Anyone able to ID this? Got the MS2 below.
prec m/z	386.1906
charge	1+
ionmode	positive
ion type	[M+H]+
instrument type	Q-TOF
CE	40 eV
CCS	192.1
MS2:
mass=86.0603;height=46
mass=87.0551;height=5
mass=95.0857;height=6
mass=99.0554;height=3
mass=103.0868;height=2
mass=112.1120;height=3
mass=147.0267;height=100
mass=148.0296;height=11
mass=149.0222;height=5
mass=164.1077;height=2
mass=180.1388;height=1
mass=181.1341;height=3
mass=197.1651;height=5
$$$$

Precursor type [M+H]+; M(neutral) = 386.1906 - 1.0073 = 385.1833 Da.
Mass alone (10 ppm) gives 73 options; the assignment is C21H27N3O2S, error +2.4 ppm, RDBE 10.
The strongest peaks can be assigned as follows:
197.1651 C11H21N2O+, loss of C10H7NOS
147.0267 C9H7S+, loss of C12H21N3O2
112.1120 C7H14N+, loss of C14H14N2O2S
99.0554 C4H7N2O+, loss of C17H21NOS
95.0857 C7H11+, loss of C14H17N3O2S
87.0551 C3H7N2O+, loss of C18H21NOS
86.0603 C4H8NO+, loss of C17H20N2OS
The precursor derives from 1-acetyl-N-[(1-benzothiophen-3-yl)methyl]-1,4-diazaspiro[5.5]undecane-4-carboxamide (C21H27N3O2S), SMILES c12ccccc1scc2CNC(=O)N1CCN(C(C)=O)C2(CCCCC2)C1.
